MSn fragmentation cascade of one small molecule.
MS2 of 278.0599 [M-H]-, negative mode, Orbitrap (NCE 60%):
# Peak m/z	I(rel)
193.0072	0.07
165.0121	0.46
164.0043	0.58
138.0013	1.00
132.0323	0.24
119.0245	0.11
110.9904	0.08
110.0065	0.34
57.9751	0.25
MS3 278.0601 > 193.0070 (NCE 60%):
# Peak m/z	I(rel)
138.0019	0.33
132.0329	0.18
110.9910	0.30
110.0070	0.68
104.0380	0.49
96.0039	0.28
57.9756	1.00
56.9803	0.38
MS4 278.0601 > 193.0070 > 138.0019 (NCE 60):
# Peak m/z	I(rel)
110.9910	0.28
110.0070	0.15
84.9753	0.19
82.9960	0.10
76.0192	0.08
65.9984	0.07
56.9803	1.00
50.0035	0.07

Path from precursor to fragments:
C12H12N3O3S- -(C4H7NO)-> C8H5N2O2S- -(C2HNO)-> C6H4NOS-
- MolecularFormula: C12H13N3O3S
- Structure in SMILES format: CC(C)NC(=O)Nc1nc2cc3c(cc2s1)OCO3
